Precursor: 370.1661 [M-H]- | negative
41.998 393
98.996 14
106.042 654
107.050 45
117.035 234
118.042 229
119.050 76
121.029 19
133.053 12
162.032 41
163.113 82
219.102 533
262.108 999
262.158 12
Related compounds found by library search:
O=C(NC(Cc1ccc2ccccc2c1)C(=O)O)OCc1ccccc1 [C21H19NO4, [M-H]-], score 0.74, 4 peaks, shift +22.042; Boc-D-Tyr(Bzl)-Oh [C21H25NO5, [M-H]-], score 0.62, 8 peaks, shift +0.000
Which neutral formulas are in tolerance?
C21H25NO5 (+0.3 ppm), C22H29NS2 (-2.1 ppm), C16H26ClN5O3 (+2.6 ppm), C14H22FN7O4 (+4.4 ppm); 28 CHNOPSFCl formulas within 5 ppm
Elemental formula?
C21H25NO5
Assign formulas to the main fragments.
262.108 C14H16NO4-; 219.102 C13H15O3-; 117.035 C8H5O-; 106.042 C7H6O-; 41.998 CNO-
Class-specific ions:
41.998 = cyanate
In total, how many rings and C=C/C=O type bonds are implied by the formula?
10
Output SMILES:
CC(C)(C)Oc1ccc(CC(NC(=O)OCc2ccccc2)C(=O)O)cc1
What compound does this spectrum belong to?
Z-TYR(TBU)-OH
Which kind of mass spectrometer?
Orbitrap ID-X, MSn scans merged into one pseudo-MS2
CE:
stepped or merged NCE 15/20/40/60
